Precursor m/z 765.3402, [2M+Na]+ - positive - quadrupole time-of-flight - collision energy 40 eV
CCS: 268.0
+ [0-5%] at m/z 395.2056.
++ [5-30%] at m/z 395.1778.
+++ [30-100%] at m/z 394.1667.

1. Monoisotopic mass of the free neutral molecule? 371.1758
2. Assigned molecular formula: C19H22FN5O2
